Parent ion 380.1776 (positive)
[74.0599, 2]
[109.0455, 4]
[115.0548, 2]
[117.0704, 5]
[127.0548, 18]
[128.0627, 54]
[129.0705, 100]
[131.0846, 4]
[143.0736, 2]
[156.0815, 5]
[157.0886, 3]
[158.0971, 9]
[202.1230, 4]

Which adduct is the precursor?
[M+H]+
From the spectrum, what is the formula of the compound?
C22H22FN3O2
Report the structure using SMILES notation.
Fc1cccc(Cc2noc(CN3CCOC4(CCc5ccccc54)C3)n2)c1
MS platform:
Bruker timsTOF Pro 2
Energy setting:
60 eV
CCS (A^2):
188.6
